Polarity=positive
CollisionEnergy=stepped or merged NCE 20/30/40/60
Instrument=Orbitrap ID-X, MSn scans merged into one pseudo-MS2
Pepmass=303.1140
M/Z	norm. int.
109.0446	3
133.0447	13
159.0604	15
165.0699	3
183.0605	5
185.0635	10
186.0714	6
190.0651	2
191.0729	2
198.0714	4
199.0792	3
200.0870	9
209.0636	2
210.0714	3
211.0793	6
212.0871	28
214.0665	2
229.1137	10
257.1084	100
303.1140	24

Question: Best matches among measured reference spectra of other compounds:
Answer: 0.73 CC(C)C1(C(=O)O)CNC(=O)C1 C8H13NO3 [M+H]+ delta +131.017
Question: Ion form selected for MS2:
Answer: [M+H]+
Question: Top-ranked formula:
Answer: C16H15FN2O3
Question: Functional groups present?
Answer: carboxylic acid; amide; benzene ring; pyridine; aryl fluoride
Question: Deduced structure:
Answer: O=C(NCCCc1cccc(F)c1)c1ccnc(C(=O)O)c1
